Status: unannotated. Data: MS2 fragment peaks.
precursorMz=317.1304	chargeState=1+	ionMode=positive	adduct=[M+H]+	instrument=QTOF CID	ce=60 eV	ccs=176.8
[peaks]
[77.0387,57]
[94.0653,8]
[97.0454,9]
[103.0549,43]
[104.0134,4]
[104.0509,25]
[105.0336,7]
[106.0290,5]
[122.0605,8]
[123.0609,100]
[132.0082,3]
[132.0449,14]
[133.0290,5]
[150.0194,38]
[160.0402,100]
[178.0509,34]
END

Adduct [M+H]+ -> M = 317.1304 - 1.0073 = 316.1231 Da
Mass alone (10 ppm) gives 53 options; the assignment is C17H17FN2O3, error +2.5 ppm, RDBE 10.
Proposed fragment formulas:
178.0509 C9H8NO3+, loss of C8H10FN
150.0194 C7H4NO3+, loss of C10H14FN
132.0449 C8H6NO+, loss of C9H12FNO2
123.0609 C8H8F+, loss of C9H10N2O3
122.0605 C7H8NO+, loss of C10H10FNO2
105.0336 C7H5O+, loss of C10H13FN2O2
97.0454 C6H6F+, loss of C11H12N2O3
94.0653 C6H8N+, loss of C11H10FNO3
77.0387 C6H5+, loss of C11H13FN2O3; phenyl
Pieces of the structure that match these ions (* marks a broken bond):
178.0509 *C(=O)c1coc2c1C(=O)NCCC2
123.0609 *Cc1ccc(C)c(F)c1
97.0454 *c1ccc(*)c(F)c1
Annotation: Cc1ccc(CNC(=O)c2coc3c2C(=O)NCCC3)cc1F, C17H17FN2O3
